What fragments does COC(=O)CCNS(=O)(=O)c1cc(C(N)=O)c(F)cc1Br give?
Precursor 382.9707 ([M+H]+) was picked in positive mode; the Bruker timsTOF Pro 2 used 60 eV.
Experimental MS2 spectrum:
# S (30-100%)
109.032, 198.919, 215.946
# M (5-30%)
108.025, 137.027, 138.035, 160.940, 170.925, 187.950, 262.880
Collision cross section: 165.2
